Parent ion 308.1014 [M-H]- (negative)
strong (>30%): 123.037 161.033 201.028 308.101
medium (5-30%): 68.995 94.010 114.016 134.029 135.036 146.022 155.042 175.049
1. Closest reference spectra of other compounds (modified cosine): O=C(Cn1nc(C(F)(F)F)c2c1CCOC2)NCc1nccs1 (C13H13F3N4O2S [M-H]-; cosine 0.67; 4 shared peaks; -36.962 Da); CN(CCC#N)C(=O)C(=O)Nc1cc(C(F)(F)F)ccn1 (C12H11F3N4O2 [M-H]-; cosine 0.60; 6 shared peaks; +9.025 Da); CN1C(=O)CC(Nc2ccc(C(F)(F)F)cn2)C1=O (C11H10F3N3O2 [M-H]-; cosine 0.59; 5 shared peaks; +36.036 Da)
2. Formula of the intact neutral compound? C15H14F3N3O
3. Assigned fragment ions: 201.028 C8H4F3N2O-; 175.049 C7H6F3N2-; 161.033 C6H4F3N2-; 155.042 C7H5F2N2-; 123.037 C6H4FN2-
4. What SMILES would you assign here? c1cccc(CNC(=O)CNc2ccc(C(F)(F)F)cn2)c1
5. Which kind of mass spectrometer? Orbitrap ID-X, MSn scans merged into one pseudo-MS2
6. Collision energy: merged NCE 20/30/40/60
